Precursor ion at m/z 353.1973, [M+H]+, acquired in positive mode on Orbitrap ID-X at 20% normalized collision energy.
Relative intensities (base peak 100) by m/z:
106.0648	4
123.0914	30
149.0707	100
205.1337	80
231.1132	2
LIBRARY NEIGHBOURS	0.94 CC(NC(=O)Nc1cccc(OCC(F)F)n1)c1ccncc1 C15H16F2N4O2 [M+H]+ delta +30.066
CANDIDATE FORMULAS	C20H24N4O2 (+0.3 ppm), C13H24N10S (-1.7 ppm), C15H25ClN8 (+2.7 ppm), C19H28O6 (+4.1 ppm), C19H29ClN2O2 (-4.9 ppm); 22 CHNOPSFCl formulas within 5 ppm
FORMULA	C20H24N4O2
RDBE	11
SMILES	CC(NC(=O)NC1CCCN(Cc2ccccc2)C1=O)c1ccccn1
